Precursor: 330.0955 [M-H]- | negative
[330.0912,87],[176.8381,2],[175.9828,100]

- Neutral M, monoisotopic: 331.1024
- Candidate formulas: C13H21N3O3S2 (+1.0 ppm), C10H17ClF3N5O2 (+1.5 ppm), C12H17F4NO5 (-4.6 ppm), C16H14F5NO (+9.7 ppm); 64 CHNOPSFCl formulas within 10 ppm
- What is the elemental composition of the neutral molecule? C13H21N3O3S2
- Anyone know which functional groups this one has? amide; primary amine; sulfonamide; piperidine; thiophene
- Which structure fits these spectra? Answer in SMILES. Cc1sc(C(=O)N2CCCC(C)C2CN)cc1S(N)(=O)=O
- Compound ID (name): 5-[2-(aminomethyl)-3-methylpiperidine-1-carbonyl]-2-methylthiophene-3-sulfonamide
- Instrument: Bruker timsTOF Pro 2
- Which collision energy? 20 eV
- Collision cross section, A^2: 187.5
